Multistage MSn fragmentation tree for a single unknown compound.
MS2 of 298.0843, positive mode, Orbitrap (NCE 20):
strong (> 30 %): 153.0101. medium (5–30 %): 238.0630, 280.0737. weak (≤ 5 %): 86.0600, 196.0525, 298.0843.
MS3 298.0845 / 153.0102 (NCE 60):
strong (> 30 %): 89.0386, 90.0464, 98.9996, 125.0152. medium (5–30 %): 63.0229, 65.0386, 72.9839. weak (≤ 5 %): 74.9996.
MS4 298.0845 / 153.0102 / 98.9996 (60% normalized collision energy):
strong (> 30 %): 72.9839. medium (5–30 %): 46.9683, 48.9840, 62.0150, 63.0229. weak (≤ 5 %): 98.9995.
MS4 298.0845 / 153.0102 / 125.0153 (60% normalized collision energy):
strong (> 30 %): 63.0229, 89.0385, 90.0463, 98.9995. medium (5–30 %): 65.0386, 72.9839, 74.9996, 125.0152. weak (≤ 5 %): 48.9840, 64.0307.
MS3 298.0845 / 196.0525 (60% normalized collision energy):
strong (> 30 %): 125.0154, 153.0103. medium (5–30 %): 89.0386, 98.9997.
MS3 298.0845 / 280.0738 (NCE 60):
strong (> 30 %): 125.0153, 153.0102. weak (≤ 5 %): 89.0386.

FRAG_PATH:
C14H17ClNO4+, minus C6H11NO3 gives C8H6ClO+, minus C3H2O gives C5H4Cl+
C14H17ClNO4+, minus C6H11NO3 gives C8H6ClO+, minus CO gives C7H6Cl+
C14H17ClNO4+, minus C4H6O3 gives C10H11ClNO+
C14H17ClNO4+, minus H2O gives C14H15ClNO3+
Adduct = [M+H]+
Formula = C14H16ClNO4
Name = 2-[4-(2-chloro-3-methylbenzoyl)morpholin-3-yl]acetic acid
Smiles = Cc1cccc(C(=O)N2CCOCC2CC(=O)O)c1Cl
